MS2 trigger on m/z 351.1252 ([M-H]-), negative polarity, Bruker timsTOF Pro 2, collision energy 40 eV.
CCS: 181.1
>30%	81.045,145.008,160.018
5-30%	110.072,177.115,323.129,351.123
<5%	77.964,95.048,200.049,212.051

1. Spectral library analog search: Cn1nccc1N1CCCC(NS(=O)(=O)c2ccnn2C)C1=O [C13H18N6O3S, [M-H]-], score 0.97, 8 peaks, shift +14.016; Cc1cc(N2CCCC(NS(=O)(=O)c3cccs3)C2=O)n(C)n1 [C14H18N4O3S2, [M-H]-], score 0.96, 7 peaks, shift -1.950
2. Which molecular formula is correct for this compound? C14H20N6O3S
3. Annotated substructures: lactam, sulfonamide, pyrazole
4. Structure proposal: Cc1cc(N2CCCC(NS(=O)(=O)c3ccnn3C)C2=O)n(C)n1
5. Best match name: N-[1-(1,3-dimethyl-1H-pyrazol-5-yl)-2-oxopiperidin-3-yl]-1-methyl-1H-pyrazole-5-sulfonamide
